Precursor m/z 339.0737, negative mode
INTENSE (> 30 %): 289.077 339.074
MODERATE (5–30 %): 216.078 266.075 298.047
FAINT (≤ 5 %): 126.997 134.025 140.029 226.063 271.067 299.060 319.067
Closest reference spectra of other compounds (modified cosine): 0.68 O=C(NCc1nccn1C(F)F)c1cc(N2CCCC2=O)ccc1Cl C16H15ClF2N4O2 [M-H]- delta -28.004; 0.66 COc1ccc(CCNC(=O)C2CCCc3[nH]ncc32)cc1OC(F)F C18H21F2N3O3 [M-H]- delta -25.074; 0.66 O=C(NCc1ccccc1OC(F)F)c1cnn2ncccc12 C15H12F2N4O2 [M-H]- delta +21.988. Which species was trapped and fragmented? [M-H]-. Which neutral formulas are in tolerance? C14H14F2N4O2S (+1.2 ppm), C13H13FN4O6 (-2.8 ppm), C11H13ClF4N6 (-4.9 ppm); 100 CHNOPSFCl formulas within 10 ppm. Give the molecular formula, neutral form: C14H14F2N4O2S. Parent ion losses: C2H3N (acetonitrile) to 298.047. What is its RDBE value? 9. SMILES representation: Cc1nsc(NC2CCN(c3ccccc3OC(F)F)C2=O)n1. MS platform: Bruker timsTOF Pro 2. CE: 20 eV. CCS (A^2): 176.0.
